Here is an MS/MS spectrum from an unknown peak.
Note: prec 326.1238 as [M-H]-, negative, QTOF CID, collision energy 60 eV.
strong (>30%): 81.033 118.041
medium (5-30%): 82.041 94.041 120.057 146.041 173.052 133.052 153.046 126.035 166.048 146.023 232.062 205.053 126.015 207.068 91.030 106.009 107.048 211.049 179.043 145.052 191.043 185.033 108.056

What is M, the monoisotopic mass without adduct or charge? 327.1307. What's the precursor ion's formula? C14H15F3N5O-. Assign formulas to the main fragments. 120.057 C6H6N3-; 118.041 C6H4N3-; 94.041 C4H4N3-; 82.041 C3H4N3-; 81.033 C5H5O-. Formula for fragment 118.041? C6H4N3-. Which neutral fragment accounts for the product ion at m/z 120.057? C8H9F3N2O. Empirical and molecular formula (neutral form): C14H16F3N5O. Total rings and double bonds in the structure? 8. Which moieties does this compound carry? methoxy, tertiary amine, pyridine, pyrrolidine, trifluoromethyl. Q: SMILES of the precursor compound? COC1CC(c2ncn[nH]2)N(Cc2ccc(C(F)(F)F)cn2)C1.
